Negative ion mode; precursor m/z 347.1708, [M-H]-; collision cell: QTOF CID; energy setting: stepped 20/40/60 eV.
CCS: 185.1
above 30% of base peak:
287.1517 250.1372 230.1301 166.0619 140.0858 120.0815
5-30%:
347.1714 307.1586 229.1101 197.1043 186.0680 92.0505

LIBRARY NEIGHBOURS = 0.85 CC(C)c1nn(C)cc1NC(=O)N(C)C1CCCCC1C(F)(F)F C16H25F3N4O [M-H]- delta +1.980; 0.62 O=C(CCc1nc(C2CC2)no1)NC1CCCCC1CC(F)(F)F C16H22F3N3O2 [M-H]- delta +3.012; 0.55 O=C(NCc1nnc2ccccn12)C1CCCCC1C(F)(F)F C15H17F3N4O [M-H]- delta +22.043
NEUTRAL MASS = 348.1773
CANDIDATE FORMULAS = C8H23F3N10S (+0.2 ppm), C15H23F3N4O2 (+2.2 ppm), C12H25ClN8O2 (-2.4 ppm), C20H28O3S (+6.2 ppm), C15H29N2O5P (-9.6 ppm); 44 CHNOPSFCl formulas within 10 ppm
FORMULA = C15H23F3N4O2
SMILES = COCCn1cc(NC(=O)N(C)C2CCCCC2C(F)(F)F)cn1
